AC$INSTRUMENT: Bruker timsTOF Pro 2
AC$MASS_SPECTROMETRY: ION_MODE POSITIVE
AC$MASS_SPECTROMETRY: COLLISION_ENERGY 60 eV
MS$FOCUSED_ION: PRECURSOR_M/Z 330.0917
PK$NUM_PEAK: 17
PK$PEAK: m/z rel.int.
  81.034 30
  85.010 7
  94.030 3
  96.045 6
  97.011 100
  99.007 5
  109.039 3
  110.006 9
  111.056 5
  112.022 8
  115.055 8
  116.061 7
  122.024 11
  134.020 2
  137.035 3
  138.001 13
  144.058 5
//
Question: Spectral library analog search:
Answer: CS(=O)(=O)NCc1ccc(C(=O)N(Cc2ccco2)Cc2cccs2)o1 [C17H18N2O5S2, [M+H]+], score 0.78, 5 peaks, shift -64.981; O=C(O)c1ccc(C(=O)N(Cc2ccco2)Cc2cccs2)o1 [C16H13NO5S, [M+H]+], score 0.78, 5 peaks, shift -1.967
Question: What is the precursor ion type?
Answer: [M+H]+
Question: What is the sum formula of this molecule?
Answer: C16H15N3O3S
Question: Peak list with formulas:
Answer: 138.001 C6H4NOS+; 122.024 C6H4NO2+; 112.022 C5H6NS+; 110.006 C5H4NS+; 97.011 C5H5S+; 96.045 C5H6NO+; 85.010 C4H5S+; 81.034 C5H5O+
Question: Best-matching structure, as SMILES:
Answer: c1(CN(Cc2cccs2)C(=O)c2ccc(=O)n(C)n2)ccco1
